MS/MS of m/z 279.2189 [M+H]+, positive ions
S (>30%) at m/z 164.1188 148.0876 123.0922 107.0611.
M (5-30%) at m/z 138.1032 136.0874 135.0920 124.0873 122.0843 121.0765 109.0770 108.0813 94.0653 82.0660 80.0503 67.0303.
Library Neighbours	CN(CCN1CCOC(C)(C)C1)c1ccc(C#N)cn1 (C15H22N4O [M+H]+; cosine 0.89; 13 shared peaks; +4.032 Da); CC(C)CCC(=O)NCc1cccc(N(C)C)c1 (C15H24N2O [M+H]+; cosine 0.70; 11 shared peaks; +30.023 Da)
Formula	C15H26N4O
Groups	tertiary amine, morpholine, pyrimidine
Smiles	Cc1cc(C)nc(N(C)CCN2CCOC(C)(C)C2)n1
Name	N-[2-(2,2-dimethylmorpholin-4-yl)ethyl]-N,4,6-trimethylpyrimidin-2-amine
Instrument	Bruker timsTOF Pro 2
Collision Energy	60 eV
Ccs	163.9
